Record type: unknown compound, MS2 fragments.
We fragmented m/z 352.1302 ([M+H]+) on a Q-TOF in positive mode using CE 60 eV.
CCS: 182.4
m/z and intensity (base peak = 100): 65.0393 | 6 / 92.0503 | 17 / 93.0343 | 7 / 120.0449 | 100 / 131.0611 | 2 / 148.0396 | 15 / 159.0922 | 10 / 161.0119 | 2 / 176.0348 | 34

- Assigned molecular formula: C19H17N3O4
- Structural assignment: Cn1c(=O)oc2c(C(=O)Nc3ccccc3N3CCCC3=O)cccc21
